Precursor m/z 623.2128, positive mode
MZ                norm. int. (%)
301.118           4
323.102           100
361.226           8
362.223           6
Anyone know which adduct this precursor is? [2M+Na]+
Anyone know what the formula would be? C16H16N2O4
Calculated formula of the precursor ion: C32H32N4NaO8+
Instrument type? Bruker timsTOF Pro 2
Energy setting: 20 eV
CCS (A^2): 249.4
